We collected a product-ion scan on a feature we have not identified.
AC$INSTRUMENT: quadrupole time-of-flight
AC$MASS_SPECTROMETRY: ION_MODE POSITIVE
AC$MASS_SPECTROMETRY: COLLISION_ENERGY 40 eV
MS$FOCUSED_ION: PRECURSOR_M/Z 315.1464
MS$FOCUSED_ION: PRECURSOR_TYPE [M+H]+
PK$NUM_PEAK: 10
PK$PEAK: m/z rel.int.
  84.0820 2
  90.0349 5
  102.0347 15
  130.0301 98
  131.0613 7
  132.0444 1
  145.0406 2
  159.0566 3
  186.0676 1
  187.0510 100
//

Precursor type [M+H]+; M(neutral) = 315.1464 - 1.0073 = 314.1391 Da.
Note: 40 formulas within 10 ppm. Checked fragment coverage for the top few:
C9H18N10OS +1.7 ppm, 100%
C16H18N4O3 +3.9 ppm, 100%
C14H15FN8 -4.0 ppm, 100%
C16H18F4N2 -4.7 ppm, 100%
C10H19N8O2P +7.2 ppm, 100%
Equally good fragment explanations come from C16H18N4O3 and C14H15FN8. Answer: C16H18N4O3, with +3.9 ppm error and RDBE 10.
Product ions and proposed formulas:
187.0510 C10H7N2O2+, loss of C6H12N2O
159.0566 C9H7N2O+, loss of C7H12N2O2
131.0613 C8H7N2+, loss of C8H12N2O3
130.0301 C8H4NO+, loss of C8H15N3O2
102.0347 C7H4N+, loss of C9H15N3O3
90.0349 C6H4N+, loss of C10H15N3O3
Annotation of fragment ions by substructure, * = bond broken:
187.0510 *C(=O)c1ccccc1-c1nc(C)no1
159.0566 *c1ccccc1-c1nc(C)no1
Formula C16H18N4O3 - structure Cc1noc(-c2ccccc2C(=O)NC2CCCCNC2=O)n1.
A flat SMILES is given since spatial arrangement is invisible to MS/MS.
